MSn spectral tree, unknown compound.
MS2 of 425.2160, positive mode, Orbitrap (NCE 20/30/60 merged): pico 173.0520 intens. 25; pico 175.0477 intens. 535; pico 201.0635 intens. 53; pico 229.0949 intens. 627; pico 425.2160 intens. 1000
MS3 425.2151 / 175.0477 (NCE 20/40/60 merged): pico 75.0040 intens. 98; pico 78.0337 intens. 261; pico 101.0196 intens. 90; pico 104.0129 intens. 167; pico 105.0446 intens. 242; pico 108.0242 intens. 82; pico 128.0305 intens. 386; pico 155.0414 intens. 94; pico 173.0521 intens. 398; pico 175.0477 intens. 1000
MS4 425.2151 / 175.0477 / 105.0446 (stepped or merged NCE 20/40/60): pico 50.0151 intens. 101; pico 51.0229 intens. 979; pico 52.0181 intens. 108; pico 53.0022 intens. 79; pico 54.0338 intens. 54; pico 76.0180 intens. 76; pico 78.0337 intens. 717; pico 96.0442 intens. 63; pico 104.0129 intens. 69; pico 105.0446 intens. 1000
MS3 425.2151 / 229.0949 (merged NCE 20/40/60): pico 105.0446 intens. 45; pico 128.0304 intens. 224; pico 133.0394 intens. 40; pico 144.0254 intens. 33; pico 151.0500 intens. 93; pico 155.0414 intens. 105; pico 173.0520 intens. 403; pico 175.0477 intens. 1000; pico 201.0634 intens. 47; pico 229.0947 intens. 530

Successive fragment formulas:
C21H28F3N4O2+, minus C14H22N2O2 gives C7H6F3N2+, minus CHF3 gives C6H5N2+
C21H28F3N4O2+, minus C10H16N2O2 gives C11H12F3N2+
Adduct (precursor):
[M+H]+
Q: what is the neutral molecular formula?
C21H27F3N4O2
Annotated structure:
CC(=O)N1CCN(CC#CCOC2CCN(c3cccc(C(F)(F)F)n3)CC2)CC1
Name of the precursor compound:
1-{4-[4-({1-[6-(trifluoromethyl)pyridin-2-yl]piperidin-4-yl}oxy)but-2-yn-1-yl]piperazin-1-yl}ethan-1-one
